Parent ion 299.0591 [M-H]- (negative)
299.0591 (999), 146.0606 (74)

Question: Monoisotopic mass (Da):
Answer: 300.0666
Question: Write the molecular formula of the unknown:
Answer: C16H13ClN2O2
Question: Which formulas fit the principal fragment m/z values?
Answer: 146.0606 C9H8NO-
Question: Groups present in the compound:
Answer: amide; benzene ring; aryl chloride
Question: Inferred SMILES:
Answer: Cc1cccc2c(CC(=O)Nc3ccc(Cl)cc3)noc12
Question: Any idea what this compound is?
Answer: N-(4-chlorophenyl)-2-(7-methyl-1,2-benzisoxazol-3-yl)acetamide
Question: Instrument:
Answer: Orbitrap ID-X
Question: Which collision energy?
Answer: 20% (normalized)
